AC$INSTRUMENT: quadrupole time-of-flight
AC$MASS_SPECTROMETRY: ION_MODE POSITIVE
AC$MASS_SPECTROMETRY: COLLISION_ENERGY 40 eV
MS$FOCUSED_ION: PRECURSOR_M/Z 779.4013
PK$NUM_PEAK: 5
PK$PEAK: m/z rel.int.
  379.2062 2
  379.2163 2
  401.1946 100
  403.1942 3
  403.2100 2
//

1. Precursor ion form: [2M+Na]+
2. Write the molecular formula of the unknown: C22H26N4O2
3. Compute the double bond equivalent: 12
